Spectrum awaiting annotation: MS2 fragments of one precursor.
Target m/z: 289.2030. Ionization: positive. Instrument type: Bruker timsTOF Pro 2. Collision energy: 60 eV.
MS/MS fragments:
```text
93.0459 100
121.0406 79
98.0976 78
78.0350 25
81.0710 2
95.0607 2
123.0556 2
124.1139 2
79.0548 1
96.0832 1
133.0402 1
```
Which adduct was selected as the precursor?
[M+H]+
So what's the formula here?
C16H24N4O
Structure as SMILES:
Nc1ccncc1C(=O)N1CCCC(N2CCCC2)CC1
